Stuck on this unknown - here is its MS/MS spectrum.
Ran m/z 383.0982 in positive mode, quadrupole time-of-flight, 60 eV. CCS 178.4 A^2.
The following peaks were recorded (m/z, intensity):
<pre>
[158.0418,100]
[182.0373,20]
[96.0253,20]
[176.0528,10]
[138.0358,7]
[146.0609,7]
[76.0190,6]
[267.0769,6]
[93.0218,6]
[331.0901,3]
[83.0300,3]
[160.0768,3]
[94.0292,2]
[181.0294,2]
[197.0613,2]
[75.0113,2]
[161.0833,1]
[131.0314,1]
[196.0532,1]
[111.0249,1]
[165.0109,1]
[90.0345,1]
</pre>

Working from [M+H]+: M = 383.0982 - 1.0073 = 382.0909 Da.
Accurate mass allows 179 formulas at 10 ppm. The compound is C18H17ClF2N2O3 (+3.5 ppm, 10 rings plus double bonds).
Working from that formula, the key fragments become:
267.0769 C15H11N2O3+, loss of C3H7ClF2
158.0418 C7H6F2NO+, loss of C11H12ClNO2
83.0300 C2H5F2O+, loss of C16H13ClN2O2
Substructures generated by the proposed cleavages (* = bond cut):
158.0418 *c1cc(OCC(F)F)ccn1
83.0300 *OCC(F)F
The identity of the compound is COc1ccc(Cl)c2c1N(C(=O)c1cc(OCC(F)F)ccn1)CCC2, formula C18H17ClF2N2O3.
Be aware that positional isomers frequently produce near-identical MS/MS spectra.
